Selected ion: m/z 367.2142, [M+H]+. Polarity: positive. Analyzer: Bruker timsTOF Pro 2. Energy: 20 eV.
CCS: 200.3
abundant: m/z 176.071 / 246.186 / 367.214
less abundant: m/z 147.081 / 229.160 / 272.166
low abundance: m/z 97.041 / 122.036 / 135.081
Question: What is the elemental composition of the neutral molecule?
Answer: C21H26N4O2
Question: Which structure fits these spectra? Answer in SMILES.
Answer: COc1ccc2c(c1)CN(C(=O)Nc1ccncn1)C(C1CCCCC1)C2
